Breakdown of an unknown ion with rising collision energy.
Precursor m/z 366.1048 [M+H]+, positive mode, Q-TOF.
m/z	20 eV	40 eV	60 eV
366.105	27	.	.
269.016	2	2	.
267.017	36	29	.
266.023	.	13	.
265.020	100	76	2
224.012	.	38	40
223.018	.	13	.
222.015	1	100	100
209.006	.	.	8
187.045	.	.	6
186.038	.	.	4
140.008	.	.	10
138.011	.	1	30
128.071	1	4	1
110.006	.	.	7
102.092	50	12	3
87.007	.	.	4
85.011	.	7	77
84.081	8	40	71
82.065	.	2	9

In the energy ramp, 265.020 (C12H10ClN2OS+) starts as the base peak and 222.015 (C11H9ClNS+) ends as it.
formula: C17H20ClN3O2S
smiles: CC1(O)CCN(C(=O)NCCc2csc(-c3ccc(Cl)cc3)n2)C1
